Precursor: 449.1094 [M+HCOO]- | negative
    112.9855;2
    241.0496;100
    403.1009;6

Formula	C20H20O9
Fragments	241.0496 C14H9O4-
Class	Phenylpropanoids and polyketides > 2-arylbenzofuran flavonoids
Groups	phenol; alcohol; glycoside; benzene ring; furan
Smiles	OCC1OC(Oc2cc(O)cc(-c3cc4ccc(O)cc4o3)c2)C(O)C(O)C1O
Name	MMGP
Main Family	Moraceae
Instrument	Orbitrap ID-X
Collision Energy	20% (normalized)
